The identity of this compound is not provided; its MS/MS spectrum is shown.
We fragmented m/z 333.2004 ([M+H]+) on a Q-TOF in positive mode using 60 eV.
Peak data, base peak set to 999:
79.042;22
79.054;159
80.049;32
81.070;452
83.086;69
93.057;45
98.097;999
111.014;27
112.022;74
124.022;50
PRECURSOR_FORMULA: C19H29N2OS+
Note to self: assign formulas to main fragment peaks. 98.097 C6H12N+; 81.070 C6H9+; 79.054 C6H7+
Single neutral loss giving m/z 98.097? C13H17NOS
What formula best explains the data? C19H28N2OS
Ring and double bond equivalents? 7
Structural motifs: amide; thioether; pyridine
Title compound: N,N-dicyclohexyl-2-(pyridin-4-ylsulfanyl)acetamide
Assigned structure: O=C(CSc1ccncc1)N(C1CCCCC1)C1CCCCC1
